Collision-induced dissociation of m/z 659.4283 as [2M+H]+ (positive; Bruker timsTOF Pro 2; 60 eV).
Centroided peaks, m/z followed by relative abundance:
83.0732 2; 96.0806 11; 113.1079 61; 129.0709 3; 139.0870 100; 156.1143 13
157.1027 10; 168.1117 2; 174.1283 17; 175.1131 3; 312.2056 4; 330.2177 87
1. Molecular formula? C19H27N3O2
2. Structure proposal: C12CCC(CN1C(=O)NCC1(CC)OCCc3ccccc31)NC2
3. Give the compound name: N-[(1-ethyl-3,4-dihydro-1H-2-benzopyran-1-yl)methyl]-2,5-diazabicyclo[2.2.2]octane-2-carboxamide
